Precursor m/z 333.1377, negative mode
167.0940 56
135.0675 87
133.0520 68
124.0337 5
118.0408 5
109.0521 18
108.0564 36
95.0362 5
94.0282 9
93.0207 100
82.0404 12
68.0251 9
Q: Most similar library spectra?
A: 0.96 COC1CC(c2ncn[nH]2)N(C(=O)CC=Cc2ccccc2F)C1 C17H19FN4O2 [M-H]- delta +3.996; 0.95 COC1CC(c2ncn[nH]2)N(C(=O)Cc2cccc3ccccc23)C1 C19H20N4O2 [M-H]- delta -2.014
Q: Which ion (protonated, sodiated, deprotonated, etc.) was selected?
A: [M-H]-
Q: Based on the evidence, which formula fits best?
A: C16H19FN4O3
Q: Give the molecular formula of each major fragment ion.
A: 135.0675 C6H7N4-; 133.0520 C6H5N4-; 93.0207 C3HN4-
Q: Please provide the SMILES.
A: COc1ccc(F)cc1CC(=O)N1CC(OC)CC1c1ncn[nH]1
Q: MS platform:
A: Bruker timsTOF Pro 2
Q: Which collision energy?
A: 60 eV
Q: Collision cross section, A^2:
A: 176.6
